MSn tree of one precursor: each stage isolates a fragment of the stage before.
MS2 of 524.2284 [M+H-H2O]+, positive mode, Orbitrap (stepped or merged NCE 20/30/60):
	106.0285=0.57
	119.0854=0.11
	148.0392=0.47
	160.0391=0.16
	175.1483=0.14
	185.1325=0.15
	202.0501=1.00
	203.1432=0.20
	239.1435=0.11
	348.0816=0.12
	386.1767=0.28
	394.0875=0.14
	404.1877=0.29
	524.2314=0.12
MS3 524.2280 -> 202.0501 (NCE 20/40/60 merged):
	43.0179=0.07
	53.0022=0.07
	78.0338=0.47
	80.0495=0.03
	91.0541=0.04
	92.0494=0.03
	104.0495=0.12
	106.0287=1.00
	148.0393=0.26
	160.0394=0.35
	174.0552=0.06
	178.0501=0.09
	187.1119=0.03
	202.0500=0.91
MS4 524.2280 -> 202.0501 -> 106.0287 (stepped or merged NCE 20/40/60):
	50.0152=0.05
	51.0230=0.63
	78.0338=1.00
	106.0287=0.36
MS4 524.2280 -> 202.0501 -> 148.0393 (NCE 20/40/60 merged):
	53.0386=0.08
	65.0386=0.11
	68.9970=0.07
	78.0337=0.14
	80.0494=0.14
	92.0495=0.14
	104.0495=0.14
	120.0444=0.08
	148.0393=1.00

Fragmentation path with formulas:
C29H34NO8+ -(C18H26O5)-> C11H8NO3+ -(C3H2O)-> C8H6NO2+
{"formula": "C29H35NO9", "smiles": "CC(=O)OCC1(C)C(OC(C)=O)CCC2(C)C1CC(O)C1(C)Oc3cc(-c4cccnc4)oc(=O)c3C(O)C21", "name": "7-deacetylpyripyropene A", "reported_from": "Neosartorya pseudofischeri, Aspergillus fumigatus, Aspergillus fischeri"}
